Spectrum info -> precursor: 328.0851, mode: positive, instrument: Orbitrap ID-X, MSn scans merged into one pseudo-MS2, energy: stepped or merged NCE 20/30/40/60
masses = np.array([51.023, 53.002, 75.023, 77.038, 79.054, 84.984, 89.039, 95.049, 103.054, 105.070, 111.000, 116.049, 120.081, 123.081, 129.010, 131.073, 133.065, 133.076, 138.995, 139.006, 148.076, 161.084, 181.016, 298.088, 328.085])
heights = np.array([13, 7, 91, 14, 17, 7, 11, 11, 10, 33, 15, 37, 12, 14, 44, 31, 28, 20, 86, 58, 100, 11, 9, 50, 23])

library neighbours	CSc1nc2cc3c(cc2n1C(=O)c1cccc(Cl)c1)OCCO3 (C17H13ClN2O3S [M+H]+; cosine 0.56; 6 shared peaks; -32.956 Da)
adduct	[M+H]+
candidate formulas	C17H14ClN3O2 (+1.1 ppm), C14H15ClFN3O3 (-2.4 ppm), C7H14F5N5O2S (-3.1 ppm); 34 CHNOPSFCl formulas within 5 ppm
formula	C17H14ClN3O2
groups	amide, benzene ring, aryl chloride
smiles	Cc1ccc(-c2nonc2NC(=O)c2cccc(Cl)c2)cc1C
